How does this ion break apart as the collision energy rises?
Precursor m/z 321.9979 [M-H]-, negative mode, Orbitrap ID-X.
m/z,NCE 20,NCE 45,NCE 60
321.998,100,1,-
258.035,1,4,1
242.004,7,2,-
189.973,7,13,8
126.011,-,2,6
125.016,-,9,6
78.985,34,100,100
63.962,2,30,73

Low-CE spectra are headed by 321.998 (C11H13ClNO4S2-); high-CE spectra are headed by 78.985 (CH3O2S-).
{"fragments": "78.985 CH3O2S-; 63.962 O2S-", "formula": "C11H14ClNO4S2", "smiles": "CC1(NS(=O)(=O)c2ccc(Cl)cc2)CCS(=O)(=O)C1"}
